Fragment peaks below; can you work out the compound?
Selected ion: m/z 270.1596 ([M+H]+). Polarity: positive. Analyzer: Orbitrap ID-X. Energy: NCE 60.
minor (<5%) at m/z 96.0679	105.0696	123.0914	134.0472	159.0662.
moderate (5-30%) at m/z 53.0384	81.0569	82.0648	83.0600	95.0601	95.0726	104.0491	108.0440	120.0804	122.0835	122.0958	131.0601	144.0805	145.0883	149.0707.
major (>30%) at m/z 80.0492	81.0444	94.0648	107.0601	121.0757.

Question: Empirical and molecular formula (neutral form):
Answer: C16H19N3O
Question: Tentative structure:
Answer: Cc1ccc(NC(=O)C2CC2c2cncn2C)cc1C
